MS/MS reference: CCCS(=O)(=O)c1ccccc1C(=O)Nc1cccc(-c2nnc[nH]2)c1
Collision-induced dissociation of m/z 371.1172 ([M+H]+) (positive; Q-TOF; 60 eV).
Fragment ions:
# Abundant (above 30% of base peak)
104.026 168.996 [C7H5O3S+]
# Less abundant (5-30%)
76.031 [C6H4+] 85.011 97.011 [C5H5S+] 113.006 [C5H5OS+] 120.021 121.029 141.001 [C6H5O2S+] 151.993
# Low abundance (below 5%)
122.990 [C6H3OS+] 125.006 [C6H5OS+]
CCS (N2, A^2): 181.0
